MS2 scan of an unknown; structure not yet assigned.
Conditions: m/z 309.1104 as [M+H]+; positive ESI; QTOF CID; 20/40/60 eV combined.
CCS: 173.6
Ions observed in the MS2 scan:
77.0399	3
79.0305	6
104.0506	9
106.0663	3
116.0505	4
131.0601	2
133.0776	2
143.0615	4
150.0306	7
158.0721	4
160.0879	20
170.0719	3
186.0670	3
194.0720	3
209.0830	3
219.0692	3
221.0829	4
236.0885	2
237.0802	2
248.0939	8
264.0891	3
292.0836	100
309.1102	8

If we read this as [M+H]+, the neutral should be 309.1104 - 1.0073 = 308.1031 Da.
Even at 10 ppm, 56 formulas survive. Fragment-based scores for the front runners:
C12H13FN6O3 -0.6 ppm, 96%
C15H12N6O2 +3.1 ppm, 99%
C14H16N2O6 +7.4 ppm, 95%
Result: C15H12N6O2 explains the most MS/MS signal at +3.1 ppm, RDBE 13.
Reading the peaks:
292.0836 C15H10N5O2+, loss of ammonia (H3N)
248.0939 C14H10N5+, loss of CH3NO2
160.0879 C9H10N3+, loss of C6H3N3O2
158.0721 C9H8N3+, loss of C6H5N3O2
150.0306 C6H4N3O2+, loss of C9H9N3
143.0615 C9H7N2+, loss of C6H6N4O2
79.0305 C4H3N2+, loss of C11H10N4O2
Record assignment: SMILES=NC(=O)c1nccnc1C(=O)Nc1cnn(-c2ccccc2)c1; formula=C15H12N6O2
